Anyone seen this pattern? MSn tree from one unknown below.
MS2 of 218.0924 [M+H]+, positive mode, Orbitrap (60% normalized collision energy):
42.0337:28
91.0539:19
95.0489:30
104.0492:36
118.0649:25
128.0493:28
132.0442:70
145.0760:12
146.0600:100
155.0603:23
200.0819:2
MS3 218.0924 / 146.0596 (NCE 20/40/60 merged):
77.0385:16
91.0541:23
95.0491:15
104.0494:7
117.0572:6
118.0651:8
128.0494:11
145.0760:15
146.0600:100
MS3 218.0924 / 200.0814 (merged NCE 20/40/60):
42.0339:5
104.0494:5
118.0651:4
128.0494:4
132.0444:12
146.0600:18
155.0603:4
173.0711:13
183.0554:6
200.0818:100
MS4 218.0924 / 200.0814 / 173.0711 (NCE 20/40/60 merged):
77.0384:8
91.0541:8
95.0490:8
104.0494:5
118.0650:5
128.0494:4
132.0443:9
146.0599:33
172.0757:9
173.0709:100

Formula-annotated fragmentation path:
C11H12N3O2+, minus H2O gives C11H10N3O+, minus CHN gives C10H9N2O+
{"formula": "C11H11N3O2", "smiles": "Cn1cc(Nc2ccccc2)c(C(=O)O)n1", "name": "1-methyl-4-(phenylamino)-1H-pyrazole-3-carboxylic acid"}
